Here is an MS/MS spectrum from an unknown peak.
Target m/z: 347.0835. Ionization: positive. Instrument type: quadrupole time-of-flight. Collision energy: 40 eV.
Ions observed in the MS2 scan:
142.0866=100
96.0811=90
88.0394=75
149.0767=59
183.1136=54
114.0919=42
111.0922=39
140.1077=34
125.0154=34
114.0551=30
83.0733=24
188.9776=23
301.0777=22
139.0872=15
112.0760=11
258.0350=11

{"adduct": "[M+H]+", "formula": "C14H19ClN2O4S", "smiles": "Cc1cc(S(=O)(=O)NC2CCN(CC(=O)O)CC2)ccc1Cl"}
